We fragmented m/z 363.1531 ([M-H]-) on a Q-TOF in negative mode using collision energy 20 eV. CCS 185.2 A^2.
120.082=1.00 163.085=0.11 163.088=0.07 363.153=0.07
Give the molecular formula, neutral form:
C19H22F2N2O3
In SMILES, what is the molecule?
COc1cc(CCNC(=O)Nc2ccc(C)cc2C)ccc1OC(F)F
